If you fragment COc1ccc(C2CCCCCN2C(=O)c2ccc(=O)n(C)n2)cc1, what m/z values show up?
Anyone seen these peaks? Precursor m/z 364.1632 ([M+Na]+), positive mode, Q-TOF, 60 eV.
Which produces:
strong (>30%): 84.081 [C5H10N+]
medium (5-30%): 93.072 [C7H9+] 105.068 131.074 [C9H9N+] 157.089 [C11H11N+]
weak (<5%): 68.049 [C4H6N+] 80.049 [C5H6N+] 91.056 [C7H7+] 103.057 [C8H7+] 105.071 [C8H9+] 108.043 120.083 [C8H10N+] 122.061 [C7H8NO+] 132.079 [C7H11NNa+] 134.062 [C8H8NO+] 137.078 142.066 [C10H8N+] 175.096
